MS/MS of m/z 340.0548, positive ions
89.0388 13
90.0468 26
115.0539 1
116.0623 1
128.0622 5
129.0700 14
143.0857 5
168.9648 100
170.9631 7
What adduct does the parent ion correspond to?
[M+H]+
Identify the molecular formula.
C15H18BrNO3
SMILES:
CC(C(=O)O)C(=O)NC(c1ccc(Br)cc1)C1CCC1
Instrument:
Bruker timsTOF Pro 2
Collision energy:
60 eV
CCS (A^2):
245.6
